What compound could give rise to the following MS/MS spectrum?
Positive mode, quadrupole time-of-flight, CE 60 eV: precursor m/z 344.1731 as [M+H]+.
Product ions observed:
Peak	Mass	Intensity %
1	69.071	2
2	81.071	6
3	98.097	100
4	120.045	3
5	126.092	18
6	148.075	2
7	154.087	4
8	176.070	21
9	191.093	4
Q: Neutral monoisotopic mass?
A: 343.1644
Q: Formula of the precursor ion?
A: C17H22N5O3+
Q: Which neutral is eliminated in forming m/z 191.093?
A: C8H11NO2
Q: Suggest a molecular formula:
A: C17H21N5O3
Q: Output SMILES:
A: c1ccc(-c2nnc(NC(=O)CN3CCCCCC3=O)[nH]2)c(OC)c1
